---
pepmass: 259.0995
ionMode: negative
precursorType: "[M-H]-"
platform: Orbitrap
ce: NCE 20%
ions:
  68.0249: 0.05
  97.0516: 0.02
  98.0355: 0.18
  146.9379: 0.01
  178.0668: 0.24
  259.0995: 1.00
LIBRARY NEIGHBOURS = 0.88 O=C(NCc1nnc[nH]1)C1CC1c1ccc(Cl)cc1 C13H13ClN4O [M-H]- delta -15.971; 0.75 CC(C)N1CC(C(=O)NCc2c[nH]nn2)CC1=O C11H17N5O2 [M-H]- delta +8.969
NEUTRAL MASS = 260.1073
FORMULA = C13H13FN4O
FRAGMENTS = 178.0668 C10H9FNO-; 68.0249 C2H2N3-
SMILES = O=C(NCc1ncn[nH]1)C1CC1c1ccc(F)cc1
NAME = (1R,2R)-2-(4-fluorophenyl)-N-[(4H-1,2,4-triazol-3-yl)methyl]cyclopropane-1-carboxamide
